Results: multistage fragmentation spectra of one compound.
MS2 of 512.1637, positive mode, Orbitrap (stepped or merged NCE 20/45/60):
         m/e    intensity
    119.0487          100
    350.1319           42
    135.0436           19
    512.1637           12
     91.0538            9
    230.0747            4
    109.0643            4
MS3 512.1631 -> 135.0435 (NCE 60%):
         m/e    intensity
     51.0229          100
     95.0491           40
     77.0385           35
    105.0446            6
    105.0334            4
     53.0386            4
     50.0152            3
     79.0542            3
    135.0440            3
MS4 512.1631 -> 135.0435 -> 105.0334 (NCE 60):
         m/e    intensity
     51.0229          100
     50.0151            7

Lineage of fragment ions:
C29H26N3O4S+ -(C21H19N3O2S)-> C8H7O2+ -(CH2O)-> C7H5O+
Precursor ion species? [M+H]+. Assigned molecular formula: C29H25N3O4S. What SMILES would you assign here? Cc1ccccc1C(=O)N1CCc2cc(-c3nc(NC(=O)Cc4ccc5c(c4)OCO5)sc3C)ccc21.
